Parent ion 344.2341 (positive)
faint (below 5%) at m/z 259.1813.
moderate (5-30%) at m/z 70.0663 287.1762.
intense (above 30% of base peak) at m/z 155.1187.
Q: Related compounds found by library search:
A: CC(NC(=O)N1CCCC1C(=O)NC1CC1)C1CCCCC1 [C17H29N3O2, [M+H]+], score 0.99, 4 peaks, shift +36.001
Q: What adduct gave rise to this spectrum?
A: [M+H]+
Q: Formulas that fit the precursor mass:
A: C12H31ClFN7O (+1.6 ppm), C20H29N3O2 (+2.5 ppm), C15H29F4N3O (+6.3 ppm), C17H33N3O2S (-7.4 ppm); 20 CHNOPSFCl formulas within 10 ppm
Q: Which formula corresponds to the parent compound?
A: C20H29N3O2
Q: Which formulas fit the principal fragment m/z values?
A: 287.1762 C17H23N2O2+; 155.1187 C8H15N2O+; 70.0663 C4H8N+
Q: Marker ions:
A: 70.0663 = pyrrolinium (proline/pyrrolidine immonium)
Q: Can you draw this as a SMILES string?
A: Cc1ccc(CC(C)NC(=O)N2CCCC2C(=O)NC2CC2)c(C)c1
Q: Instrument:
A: Bruker timsTOF Pro 2
Q: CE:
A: 20 eV
Q: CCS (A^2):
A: 184.2
